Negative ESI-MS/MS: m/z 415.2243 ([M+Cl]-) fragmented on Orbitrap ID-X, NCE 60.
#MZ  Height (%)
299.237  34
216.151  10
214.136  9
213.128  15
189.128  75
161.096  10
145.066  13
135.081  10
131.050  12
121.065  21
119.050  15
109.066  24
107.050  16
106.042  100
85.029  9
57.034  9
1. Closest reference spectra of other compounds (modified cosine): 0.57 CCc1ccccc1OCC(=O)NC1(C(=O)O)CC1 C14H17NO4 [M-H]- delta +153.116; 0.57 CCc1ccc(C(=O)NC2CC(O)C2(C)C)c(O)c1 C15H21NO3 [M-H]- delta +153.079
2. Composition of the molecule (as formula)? C22H36O5
3. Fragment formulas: 299.237 C21H31O-, 213.128 C15H17O-, 189.128 C13H17O-, 121.065 C8H9O-, 119.050 C8H7O-, 109.066 C7H9O-, 107.050 C7H7O-, 106.042 C7H6O-
4. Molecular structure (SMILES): CCCCC(C)CC(O)C=CC1C(O)CC(=O)C1CCCCC=CC(=O)O
5. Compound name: Limaprost
